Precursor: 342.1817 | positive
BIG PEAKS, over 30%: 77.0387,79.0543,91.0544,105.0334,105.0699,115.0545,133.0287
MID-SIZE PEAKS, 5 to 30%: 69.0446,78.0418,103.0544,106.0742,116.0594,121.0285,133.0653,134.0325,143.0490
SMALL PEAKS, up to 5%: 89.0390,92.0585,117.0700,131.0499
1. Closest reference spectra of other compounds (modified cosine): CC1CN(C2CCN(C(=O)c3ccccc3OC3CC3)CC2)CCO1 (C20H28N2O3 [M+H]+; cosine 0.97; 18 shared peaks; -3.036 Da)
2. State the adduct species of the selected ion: [M+H]+
3. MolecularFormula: C19H23N3O3
4. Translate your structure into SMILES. O=C(NC1CC(Cn2cccn2)CC1O)c1ccccc1OC1CC1
5. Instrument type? Bruker timsTOF Pro 2
6. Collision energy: 60 eV
7. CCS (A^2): 181.5
